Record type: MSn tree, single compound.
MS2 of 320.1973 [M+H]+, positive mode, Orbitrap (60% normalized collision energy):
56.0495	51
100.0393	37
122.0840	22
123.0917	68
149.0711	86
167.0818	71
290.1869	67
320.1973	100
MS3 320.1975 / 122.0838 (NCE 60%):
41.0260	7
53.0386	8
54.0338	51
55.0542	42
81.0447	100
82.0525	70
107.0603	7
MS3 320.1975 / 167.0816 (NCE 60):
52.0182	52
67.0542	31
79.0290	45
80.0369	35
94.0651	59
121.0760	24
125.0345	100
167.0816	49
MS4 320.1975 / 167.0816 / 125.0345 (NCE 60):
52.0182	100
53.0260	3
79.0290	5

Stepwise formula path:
C17H26N3O3+, minus C10H16NO3 gives C7H10N2+
Q: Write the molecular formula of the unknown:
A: C17H25N3O3
Q: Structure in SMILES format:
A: O=C(c1cnc2n1CCCC2)N1CCOC2(CCOCC2)CC1
